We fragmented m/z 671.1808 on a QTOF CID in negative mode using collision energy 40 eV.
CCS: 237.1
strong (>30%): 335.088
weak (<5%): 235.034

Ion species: [2M-H]-. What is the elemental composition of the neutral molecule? C16H17FN2O3S.
